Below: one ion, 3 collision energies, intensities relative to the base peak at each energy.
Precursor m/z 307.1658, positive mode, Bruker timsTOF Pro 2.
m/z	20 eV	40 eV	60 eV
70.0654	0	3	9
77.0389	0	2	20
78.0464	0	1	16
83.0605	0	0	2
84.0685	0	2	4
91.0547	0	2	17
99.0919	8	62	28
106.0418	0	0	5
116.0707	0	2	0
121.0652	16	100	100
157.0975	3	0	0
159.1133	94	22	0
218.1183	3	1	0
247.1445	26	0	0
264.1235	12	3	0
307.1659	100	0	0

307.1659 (C16H23N2O4+) is most intense at low collision energy but is overtaken by 121.0652 (C8H9O+) at high collision energy.
Adduct: [M+H]+
Formula: C16H22N2O4
Smiles: COc1ccc(CC(=O)N2CCN(CCC(=O)O)CC2)cc1
